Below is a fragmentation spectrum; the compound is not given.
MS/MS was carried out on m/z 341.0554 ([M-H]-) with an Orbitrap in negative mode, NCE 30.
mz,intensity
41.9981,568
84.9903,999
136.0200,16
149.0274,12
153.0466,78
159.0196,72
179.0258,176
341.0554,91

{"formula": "C15H10F4N2O3", "smiles": "C(N)(=O)c1cc(NC(=O)c2ccccc2OC(F)(F)F)ccc1F"}
